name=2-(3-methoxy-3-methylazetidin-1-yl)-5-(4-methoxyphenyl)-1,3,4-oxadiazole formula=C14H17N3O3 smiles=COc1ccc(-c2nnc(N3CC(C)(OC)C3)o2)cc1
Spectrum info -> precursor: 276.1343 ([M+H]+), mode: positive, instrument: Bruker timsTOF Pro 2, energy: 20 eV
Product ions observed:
++ 5–30 %: 85.0653, 133.0525, 161.0713, 175.0506, 192.0770, 204.0772, 244.1085 | +++ > 30 %: 276.1347
